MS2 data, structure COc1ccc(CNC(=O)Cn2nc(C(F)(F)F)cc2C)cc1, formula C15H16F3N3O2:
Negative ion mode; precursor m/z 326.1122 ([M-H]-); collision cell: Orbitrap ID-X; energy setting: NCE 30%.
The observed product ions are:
Major, above 30% of base peak:
143.0418 163.0480
Moderate, 5-30%:
149.0324 326.1113
Minor, below 5%:
68.9952 123.0357 118.0292 207.0375 161.0323
